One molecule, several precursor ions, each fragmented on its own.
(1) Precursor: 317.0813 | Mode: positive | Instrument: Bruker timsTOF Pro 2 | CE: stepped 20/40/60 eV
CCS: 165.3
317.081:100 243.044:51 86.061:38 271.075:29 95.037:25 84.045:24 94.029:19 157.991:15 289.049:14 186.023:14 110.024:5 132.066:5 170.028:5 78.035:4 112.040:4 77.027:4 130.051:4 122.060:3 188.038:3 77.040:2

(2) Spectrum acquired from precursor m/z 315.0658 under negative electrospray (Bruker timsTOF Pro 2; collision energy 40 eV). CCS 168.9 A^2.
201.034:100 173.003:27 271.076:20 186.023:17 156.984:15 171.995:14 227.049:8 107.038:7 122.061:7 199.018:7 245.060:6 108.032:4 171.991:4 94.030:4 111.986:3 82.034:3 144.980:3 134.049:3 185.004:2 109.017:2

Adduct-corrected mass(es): 316.0740 from 317.0813 as [M+H]+; 316.0731 from 315.0658 as [M-H]-.
formula	C12H16N2O6S
fragments	from the [M-H]- precursor, 271.076 C11H15N2O4S-; 201.034 C7H9N2O3S-; 186.023 C7H8NO3S-; 173.003 C5H5N2O3S-; 156.984 C5H3NO3S-
smiles	CCOc1ccc(S(=O)(=O)N2CCOC(C(=O)O)C2)cn1
name	4-[(6-ethoxypyridin-3-yl)sulfonyl]morpholine-2-carboxylic acid
